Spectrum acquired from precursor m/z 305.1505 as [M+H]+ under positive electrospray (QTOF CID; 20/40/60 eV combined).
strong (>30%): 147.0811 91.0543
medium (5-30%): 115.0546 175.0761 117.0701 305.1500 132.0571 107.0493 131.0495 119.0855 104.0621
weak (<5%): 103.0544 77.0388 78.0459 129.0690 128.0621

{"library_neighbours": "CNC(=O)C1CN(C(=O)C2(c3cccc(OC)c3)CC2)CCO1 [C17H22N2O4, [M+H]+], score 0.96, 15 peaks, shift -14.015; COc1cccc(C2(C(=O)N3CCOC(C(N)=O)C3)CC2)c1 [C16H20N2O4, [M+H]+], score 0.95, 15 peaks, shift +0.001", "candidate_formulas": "C16H20N2O4 (+3.0 ppm), C14H17FN6O (-5.1 ppm), C16H20F4O (-5.9 ppm), C16H21ClN4 (-7.4 ppm); 30 CHNOPSFCl formulas within 10 ppm", "formula": "C16H20N2O4", "smiles": "COc1cccc(C2(C(=O)N3CCC(O)(C(N)=O)C3)CC2)c1"}
